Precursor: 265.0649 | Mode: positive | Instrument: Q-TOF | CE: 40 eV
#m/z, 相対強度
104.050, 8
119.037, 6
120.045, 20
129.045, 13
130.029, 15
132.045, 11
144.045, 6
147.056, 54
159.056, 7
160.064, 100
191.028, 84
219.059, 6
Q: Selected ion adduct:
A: [M+H]+
Q: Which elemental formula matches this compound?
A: C12H12N2O3S
Q: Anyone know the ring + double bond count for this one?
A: 8
Q: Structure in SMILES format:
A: CC(SCc1nc2ccccc2c(=O)[nH]1)C(=O)O
